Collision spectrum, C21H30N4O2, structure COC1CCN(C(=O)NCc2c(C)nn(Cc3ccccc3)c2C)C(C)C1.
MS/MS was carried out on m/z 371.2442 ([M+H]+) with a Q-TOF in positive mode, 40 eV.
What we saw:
91.054 100 C7H7+
98.096 2 C6H12N+
109.076 9 C6H9N2+
114.055 5 C5H8NO2+
156.102 2 C8H14NO2+
187.123 12 C12H15N2+
199.123 13 C13H15N2+
242.129 14 C14H16N3O+
CCS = 197.7
